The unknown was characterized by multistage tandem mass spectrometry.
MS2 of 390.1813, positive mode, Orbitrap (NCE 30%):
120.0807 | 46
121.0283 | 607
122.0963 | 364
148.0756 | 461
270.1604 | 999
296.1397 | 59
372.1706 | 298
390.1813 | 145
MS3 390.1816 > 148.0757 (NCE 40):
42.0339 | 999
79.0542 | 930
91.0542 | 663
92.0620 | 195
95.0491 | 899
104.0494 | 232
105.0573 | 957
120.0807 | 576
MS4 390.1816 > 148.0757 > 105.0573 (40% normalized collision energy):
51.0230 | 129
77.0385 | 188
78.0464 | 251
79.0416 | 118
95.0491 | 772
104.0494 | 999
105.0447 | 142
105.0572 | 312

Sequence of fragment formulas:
C23H24N3O3+ -(C14H14N2O2)-> C9H10NO+ -(C2H3O)-> C7H7N+
ADDUCT: [M+H]+
FORMULA: C23H23N3O3
SMILES: c1ccc(C(=O)Nc2ccc(C)c(NC(=O)c3ccc(O)cc3)c2)cc1N(C)C
